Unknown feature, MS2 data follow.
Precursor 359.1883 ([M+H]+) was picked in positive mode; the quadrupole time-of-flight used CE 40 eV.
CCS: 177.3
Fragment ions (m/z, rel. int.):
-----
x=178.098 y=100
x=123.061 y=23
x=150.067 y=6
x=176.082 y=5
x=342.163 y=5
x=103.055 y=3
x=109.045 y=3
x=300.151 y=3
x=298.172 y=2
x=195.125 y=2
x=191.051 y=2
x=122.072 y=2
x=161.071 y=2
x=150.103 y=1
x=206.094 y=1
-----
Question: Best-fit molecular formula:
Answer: C19H23FN4O2
Question: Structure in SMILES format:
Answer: CC(CC(=O)N1CCC(c2nc(C(N)=O)c[nH]2)CC1)c1ccccc1F
Question: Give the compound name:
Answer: 2-{1-[3-(2-fluorophenyl)butanoyl]piperidin-4-yl}-1H-imidazole-4-carboxamide
